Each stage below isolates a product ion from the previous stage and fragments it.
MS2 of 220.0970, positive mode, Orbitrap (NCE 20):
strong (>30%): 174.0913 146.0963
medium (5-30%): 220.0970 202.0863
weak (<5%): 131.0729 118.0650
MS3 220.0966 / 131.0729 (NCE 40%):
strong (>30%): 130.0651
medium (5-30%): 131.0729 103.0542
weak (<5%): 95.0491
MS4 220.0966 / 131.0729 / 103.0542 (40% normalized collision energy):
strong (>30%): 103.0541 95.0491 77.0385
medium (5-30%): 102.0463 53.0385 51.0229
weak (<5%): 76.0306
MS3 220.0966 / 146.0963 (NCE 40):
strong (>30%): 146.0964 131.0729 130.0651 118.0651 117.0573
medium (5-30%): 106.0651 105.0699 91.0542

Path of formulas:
C12H14NO3+, minus C3H5O3 gives C9H9N+, minus CH2N gives C8H7+
C12H14NO3+, minus C2H2O3 gives C10H12N+
Q: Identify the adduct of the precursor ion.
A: [M+H]+
Q: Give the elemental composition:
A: C12H13NO3
Q: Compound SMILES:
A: O=C(O)CN1C(=O)CCCc2ccccc21
